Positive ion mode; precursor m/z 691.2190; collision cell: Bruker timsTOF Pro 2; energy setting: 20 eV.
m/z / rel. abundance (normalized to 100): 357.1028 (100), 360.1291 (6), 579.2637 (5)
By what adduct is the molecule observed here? [2M+Na]+
MolecularFormula: C14H17F3N2O4
